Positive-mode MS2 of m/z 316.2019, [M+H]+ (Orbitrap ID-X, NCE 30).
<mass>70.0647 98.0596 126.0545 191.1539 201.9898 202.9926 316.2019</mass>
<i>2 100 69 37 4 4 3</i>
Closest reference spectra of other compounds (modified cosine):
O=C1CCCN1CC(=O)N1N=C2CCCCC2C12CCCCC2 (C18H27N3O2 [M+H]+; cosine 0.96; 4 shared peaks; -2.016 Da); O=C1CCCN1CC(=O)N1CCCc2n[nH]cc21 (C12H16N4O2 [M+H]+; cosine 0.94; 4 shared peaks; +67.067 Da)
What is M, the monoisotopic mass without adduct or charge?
315.1947
Neutral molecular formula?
C18H25N3O2
Which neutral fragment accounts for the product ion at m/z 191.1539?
C6H7NO2
Can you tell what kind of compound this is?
Diazinanes / Piperazines
Q: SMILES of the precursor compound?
N1(CC(=O)N2CCN(c3c(C)cccc3C)CC2)CCCC1=O
